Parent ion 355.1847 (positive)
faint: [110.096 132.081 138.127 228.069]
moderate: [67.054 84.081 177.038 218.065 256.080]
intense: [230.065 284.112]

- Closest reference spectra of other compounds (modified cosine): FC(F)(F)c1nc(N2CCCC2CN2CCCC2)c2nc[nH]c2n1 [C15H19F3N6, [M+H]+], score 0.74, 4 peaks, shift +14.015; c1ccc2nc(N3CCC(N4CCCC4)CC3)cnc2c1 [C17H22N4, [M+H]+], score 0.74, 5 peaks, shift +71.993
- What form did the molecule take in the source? [M+H]+
- Composition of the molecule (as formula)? C16H21F3N6
- Peak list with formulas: 284.112 C12H13F3N5+, 256.080 C10H9F3N5+, 230.065 C8H7F3N5+, 218.065 C7H7F3N5+, 67.054 C5H7+
- Do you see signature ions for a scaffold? 84.081 = tetrahydropyridinium (piperidine type)
- Which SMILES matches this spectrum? Cc1cc(N2CCCC(N3CCCC3)C2)n2nc(C(F)(F)F)nc2n1
- MS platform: Orbitrap ID-X
- Which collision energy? NCE 45%
